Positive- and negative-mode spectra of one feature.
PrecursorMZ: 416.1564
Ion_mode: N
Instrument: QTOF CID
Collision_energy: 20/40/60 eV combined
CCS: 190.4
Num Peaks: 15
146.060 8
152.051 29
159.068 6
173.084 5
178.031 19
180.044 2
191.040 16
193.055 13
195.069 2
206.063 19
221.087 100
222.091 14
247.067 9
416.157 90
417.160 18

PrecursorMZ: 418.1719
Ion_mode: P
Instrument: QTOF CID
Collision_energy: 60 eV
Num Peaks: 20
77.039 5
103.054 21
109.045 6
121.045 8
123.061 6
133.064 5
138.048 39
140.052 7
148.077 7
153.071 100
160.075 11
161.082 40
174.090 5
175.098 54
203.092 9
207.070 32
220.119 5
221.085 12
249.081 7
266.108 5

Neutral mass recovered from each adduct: 417.1637 from 416.1564 as [M-H]-; 417.1646 from 418.1719 as [M+H]+.
Which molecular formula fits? C20H24FN5O2S. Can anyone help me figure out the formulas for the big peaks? from the [M+H]+ precursor, 207.070 C9H11N4S+; 175.098 C9H11N4+; 161.082 C8H9N4+; 153.071 C9H10FO+; 103.054 C8H7+. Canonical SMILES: COc1ccc(C(C)NC(=O)CCc2c(C)nc3nc(SC)nn3c2C)cc1F.
